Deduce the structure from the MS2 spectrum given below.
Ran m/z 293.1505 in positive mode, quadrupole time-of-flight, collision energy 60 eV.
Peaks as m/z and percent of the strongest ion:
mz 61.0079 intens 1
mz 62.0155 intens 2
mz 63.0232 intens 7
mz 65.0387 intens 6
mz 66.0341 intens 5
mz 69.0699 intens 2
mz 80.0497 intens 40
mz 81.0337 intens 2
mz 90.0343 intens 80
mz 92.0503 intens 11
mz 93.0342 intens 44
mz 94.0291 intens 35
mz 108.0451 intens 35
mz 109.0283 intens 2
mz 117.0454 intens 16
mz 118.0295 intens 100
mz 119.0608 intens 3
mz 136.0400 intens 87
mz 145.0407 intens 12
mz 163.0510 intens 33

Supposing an [M+H]+ ion, M works out to 293.1505 - 1.0073 = 292.1432 Da.
Against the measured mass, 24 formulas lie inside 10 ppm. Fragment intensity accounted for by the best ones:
C15H20N2O4 +3.1 ppm, 100%
C13H17FN6O -5.4 ppm, 77%
C15H21ClN4 -7.7 ppm, 70%
Under C15H20N2O4, m/z 136.0400 reads as C7H6NO2+; under C13H17FN6O it has no valid formula.
We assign C15H20N2O4, which fits the MS/MS peaks best (+3.1 ppm; RDBE = 7).
Peak-by-peak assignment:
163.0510 C8H7N2O2+, loss of C7H14O2
145.0407 C8H5N2O+, loss of C7H16O3
136.0400 C7H6NO2+, loss of C8H15NO2
118.0295 C7H4NO+, loss of C8H17NO3
117.0454 C7H5N2+, loss of C8H16O4
108.0451 C6H6NO+, loss of C9H15NO3
94.0291 C5H4NO+, loss of C10H17NO3
90.0343 C6H4N+, loss of C9H17NO4
80.0497 C5H6N+, loss of C10H15NO4
Candidate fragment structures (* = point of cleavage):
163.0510 *NC(=O)c1ccc(C(*)=O)c(C)n1
145.0407 *CNC(=O)c1ccc(*)c(C)n1
136.0400 *c1ccc(C(=O)O)c(C)n1
90.0343 *c1ccc(*)c(C)n1
Identified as 6-{[2-(cyclopentyloxy)ethyl]carbamoyl}-2-methylpyridine-3-carboxylic acid (C15H20N2O4); SMILES: Cc1nc(C(=O)NCCOC2CCCC2)ccc1C(=O)O
